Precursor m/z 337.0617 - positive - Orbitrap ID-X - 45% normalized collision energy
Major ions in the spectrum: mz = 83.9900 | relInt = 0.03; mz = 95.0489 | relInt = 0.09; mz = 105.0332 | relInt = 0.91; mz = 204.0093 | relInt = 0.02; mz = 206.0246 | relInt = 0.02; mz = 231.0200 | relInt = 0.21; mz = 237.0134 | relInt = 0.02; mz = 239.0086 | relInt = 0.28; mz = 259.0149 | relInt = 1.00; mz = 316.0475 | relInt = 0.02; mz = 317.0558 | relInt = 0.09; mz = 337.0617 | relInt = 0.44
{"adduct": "[M+H]+", "neutral_mass": "336.0544", "fragments": "317.0558 C16H11F2N2OS+, 259.0149 C10H6F3N2OS+, 239.0086 C10H5F2N2OS+, 231.0200 C9H6F3N2S+, 105.0332 C7H5O+", "formula": "C16H11F3N2OS", "rdbe": "11", "smiles": "Cc1cc(C(F)(F)F)nc2sc(C(=O)c3ccccc3)c(N)c12"}
